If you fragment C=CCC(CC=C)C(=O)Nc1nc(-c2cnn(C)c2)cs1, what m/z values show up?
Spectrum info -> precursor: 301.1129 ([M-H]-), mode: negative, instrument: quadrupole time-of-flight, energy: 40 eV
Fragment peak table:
|m/z|int|
|:-:|:-:|
|104.0251|30|
|122.0489|48|
|130.0287|35|
|135.9972|52|
|138.0131|24|
|147.9977|37|
|150.0135|27|
|163.0081|176|
|163.0874|115|
|177.0241|33|
|178.0316|999|
CCS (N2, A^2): 179.7
